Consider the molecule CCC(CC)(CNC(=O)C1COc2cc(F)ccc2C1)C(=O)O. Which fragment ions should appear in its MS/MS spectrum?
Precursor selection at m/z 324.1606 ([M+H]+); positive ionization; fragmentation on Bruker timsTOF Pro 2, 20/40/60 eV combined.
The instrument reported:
big peaks (>30%): m/z 151.0561 [C9H8FO+]; 278.1556 [C16H21FNO2+]; 306.1508 [C17H21FNO3+]
mid-size peaks (5-30%): m/z 100.1127 [C6H14N+]; 103.0549; 123.0611 [C8H8F+]
small peaks (<5%): m/z 77.0394; 83.0860 [C6H11+]; 179.0511 [C10H8FO2+]; 196.0774 [C10H11FNO2+]; 208.0776 [C11H11FNO2+]
CCS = 167.8
